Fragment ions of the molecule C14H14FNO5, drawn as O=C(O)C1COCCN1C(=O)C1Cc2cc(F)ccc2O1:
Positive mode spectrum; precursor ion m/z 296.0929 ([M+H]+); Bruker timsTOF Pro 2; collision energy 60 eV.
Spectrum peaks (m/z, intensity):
83.0305:18 86.0618:10 89.0395:2 109.0458:100 137.0407:3
Ion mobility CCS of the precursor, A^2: 163.0
